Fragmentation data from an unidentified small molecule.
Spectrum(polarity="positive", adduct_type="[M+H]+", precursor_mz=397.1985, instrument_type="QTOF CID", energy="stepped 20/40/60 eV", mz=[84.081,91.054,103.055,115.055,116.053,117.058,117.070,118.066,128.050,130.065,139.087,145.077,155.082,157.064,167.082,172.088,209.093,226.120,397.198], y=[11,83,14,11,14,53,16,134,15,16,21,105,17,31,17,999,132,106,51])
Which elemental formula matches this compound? C20H24N6O3
Translate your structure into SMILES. CC(NC(=O)CCN1C(=O)NC2(CCCC2)C1=O)c1ccc(-n2cncn2)cc1
